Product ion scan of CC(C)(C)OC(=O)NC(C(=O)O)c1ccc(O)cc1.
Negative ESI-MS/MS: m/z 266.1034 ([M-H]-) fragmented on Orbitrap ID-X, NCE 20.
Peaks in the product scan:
above 30% of base peak: 120.045, 148.040
5-30%: 41.998, 93.034, 118.029, 192.029
below 5%: 108.021, 166.050
